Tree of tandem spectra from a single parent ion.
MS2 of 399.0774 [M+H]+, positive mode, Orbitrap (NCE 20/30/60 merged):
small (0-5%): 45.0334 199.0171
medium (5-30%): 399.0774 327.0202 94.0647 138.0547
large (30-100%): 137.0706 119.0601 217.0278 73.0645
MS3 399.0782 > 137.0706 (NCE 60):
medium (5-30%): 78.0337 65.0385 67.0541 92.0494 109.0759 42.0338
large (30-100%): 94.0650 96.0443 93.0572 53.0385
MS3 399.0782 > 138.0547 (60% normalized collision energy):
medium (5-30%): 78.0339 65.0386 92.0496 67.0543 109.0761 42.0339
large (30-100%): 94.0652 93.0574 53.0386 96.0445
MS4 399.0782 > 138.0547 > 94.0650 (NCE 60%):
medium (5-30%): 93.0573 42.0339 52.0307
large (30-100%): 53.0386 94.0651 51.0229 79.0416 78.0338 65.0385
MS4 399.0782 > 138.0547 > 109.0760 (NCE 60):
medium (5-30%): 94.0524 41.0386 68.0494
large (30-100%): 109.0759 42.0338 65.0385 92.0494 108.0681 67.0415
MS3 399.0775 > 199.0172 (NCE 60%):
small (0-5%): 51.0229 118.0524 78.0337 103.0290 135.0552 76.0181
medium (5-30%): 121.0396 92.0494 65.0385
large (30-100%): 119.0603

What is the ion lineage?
C17H20ClN2O5S+ -(C10H11ClO4S)-> C7H9N2O+
C17H20ClN2O5S+ -(C10H13ClO2)-> C7H7N2O3S+
Suggest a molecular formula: C17H19ClN2O5S. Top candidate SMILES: COCC(C)Oc1ccc(Cl)cc1S(=O)(=O)NC(=O)c1ccnc(C)c1.
